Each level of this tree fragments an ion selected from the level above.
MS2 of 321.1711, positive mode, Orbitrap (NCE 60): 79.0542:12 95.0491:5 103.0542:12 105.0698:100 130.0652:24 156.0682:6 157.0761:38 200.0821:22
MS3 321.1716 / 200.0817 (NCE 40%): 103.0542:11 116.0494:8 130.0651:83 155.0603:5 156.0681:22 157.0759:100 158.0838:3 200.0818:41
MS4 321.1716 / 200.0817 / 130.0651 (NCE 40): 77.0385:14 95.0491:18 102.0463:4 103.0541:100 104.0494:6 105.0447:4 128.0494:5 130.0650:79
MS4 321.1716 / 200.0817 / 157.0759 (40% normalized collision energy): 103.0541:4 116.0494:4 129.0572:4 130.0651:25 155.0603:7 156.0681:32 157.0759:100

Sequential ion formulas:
C19H21N4O+, minus C8H11N gives C11H10N3O+, minus C2H2N2O gives C9H8N+
C19H21N4O+, minus C8H11N gives C11H10N3O+, minus CHNO gives C10H9N2+
{"adduct": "[M+H]+", "formula": "C19H20N4O", "smiles": "CC(NC(=O)NCc1ccccc1-n1ccnc1)c1ccccc1"}
